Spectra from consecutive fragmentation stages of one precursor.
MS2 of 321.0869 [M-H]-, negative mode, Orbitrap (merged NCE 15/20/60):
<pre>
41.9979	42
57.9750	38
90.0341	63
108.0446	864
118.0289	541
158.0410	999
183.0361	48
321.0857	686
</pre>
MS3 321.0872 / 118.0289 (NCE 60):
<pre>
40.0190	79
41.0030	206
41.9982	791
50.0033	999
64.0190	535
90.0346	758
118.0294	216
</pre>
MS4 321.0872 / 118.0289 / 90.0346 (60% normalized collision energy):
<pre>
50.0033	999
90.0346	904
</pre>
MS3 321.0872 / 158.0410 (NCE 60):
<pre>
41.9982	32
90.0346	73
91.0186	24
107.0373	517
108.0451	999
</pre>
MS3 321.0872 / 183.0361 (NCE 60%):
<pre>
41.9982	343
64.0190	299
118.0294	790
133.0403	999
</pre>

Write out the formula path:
C16H15F2N2OS-, minus C9H11F2NS gives C7H4NO-, minus CO gives C6H4N-
{"formula": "C16H16F2N2OS", "class": "Benzenoids > Benzene and substituted derivatives > N-phenylthioureas", "smiles": "c1cccc(CCNC(=S)Nc2ccccc2OC(F)F)c1", "name": "1-(2-Difluoromethoxy-phenyl)-3-phenethyl-thiourea"}
